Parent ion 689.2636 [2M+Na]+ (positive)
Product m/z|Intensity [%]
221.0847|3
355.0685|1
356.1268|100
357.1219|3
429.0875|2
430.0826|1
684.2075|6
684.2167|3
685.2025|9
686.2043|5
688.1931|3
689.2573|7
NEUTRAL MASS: 333.1376
FORMULA: C18H20FNO4
INSTRUMENT: Bruker timsTOF Pro 2
COLLISION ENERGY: 20 eV
CCS: 240.2
